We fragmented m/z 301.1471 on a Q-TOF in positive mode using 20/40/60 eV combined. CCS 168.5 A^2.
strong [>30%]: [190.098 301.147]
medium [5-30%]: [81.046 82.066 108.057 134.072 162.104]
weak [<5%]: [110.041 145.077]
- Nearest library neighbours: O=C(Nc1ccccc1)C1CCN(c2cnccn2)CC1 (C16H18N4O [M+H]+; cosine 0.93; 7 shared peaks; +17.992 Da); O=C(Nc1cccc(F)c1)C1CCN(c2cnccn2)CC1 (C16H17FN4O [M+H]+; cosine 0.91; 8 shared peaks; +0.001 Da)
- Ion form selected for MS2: [M+H]+
- Possible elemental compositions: C8H19ClF2N8 (+3.0 ppm), C10H19F3N4O3 (-3.7 ppm), C16H17FN4O (+3.9 ppm), C9H25N4O3PS (+4.4 ppm), C14H27Cl2FO (-8.2 ppm); 33 CHNOPSFCl formulas within 10 ppm
- Deduce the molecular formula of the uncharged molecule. C16H17FN4O
- What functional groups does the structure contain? amide, benzene ring, piperidine, aryl fluoride
- Can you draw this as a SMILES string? O=C(Nc1ccccc1F)C1CCN(c2cnccn2)CC1
